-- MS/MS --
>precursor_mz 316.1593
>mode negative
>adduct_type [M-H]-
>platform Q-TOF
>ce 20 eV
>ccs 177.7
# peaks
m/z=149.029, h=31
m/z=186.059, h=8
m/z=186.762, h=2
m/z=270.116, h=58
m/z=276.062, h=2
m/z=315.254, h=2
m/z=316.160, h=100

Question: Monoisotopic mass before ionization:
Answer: 317.1661
Question: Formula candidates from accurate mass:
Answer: C15H27NO4S (+1.6 ppm), C12H26ClF2N3O2 (-5.0 ppm), C10H25F2N5O2S (-9.9 ppm); 22 CHNOPSFCl formulas within 10 ppm
Question: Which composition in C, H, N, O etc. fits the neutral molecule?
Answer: C15H27NO4S
Question: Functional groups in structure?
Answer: methoxy; sulfonamide
Question: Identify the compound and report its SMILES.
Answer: N(C1CC(OCC)C12CCCC2)S(=O)(=O)C1(COC)CC1
